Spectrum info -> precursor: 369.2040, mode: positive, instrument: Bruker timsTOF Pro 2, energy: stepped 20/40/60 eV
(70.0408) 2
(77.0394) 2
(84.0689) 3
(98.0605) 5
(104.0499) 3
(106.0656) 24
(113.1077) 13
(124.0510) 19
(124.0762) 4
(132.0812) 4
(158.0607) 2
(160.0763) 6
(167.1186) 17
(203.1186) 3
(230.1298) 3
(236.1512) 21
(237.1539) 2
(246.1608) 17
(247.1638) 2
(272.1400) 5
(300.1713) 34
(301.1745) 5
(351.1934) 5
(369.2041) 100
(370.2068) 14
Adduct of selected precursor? [M+H]+. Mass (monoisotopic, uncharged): 368.1961. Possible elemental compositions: C19H24N6O2 (+1.8 ppm), C24H26F2O (+4.2 ppm), C21H33ClOS (+7.2 ppm); 53 CHNOPSFCl formulas within 10 ppm. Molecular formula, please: C19H24N6O2. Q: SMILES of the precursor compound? O=C(CCn1cncn1)N1CCN(C2CCN(c3ccccc3)C2=O)CC1.
